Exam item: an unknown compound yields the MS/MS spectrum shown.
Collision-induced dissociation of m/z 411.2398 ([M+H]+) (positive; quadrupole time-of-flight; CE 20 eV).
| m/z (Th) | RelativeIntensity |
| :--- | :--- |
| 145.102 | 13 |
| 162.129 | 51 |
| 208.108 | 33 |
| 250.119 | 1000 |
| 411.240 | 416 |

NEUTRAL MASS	410.2318
PRECURSOR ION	C23H31N4O3+
FRAGMENTS	250.119 C12H16N3O3+, 208.108 C10H14N3O2+, 162.129 C11H16N+
FORMULA	C23H30N4O3
GROUPS	amide; benzene ring; morpholine; pyrimidine
NAME	3-[4-methyl-2-(morpholin-4-yl)-6-oxo-1,6-dihydropyrimidin-5-yl]-N-[(1-phenylcyclobutyl)methyl]propanamide
SMILES	Cc1nc(N2CCOCC2)[nH]c(=O)c1CCC(=O)NCC1(c2ccccc2)CCC1
